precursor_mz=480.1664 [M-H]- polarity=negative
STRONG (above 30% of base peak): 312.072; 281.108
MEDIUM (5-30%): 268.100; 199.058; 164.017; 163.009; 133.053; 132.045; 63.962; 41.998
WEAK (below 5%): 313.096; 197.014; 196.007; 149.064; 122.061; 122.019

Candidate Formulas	C27H31NO3S2 (-1.8 ppm), C23H27N7OS2 (+3.8 ppm), C15H28F5N7OS2 (+4.1 ppm); 140 CHNOPSFCl formulas within 5 ppm
Formula	C27H31NO3S2
Fragments	312.072 C14H18NO3S2-; 281.108 C14H19NO3S-; 199.058 C13H11S-
Smiles	CCCCCCS(=O)(=O)NC(=O)c1ccc(CSCc2ccc(-c3ccccc3)cc2)cc1
Instrument	Orbitrap ID-X
Collision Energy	NCE 60%
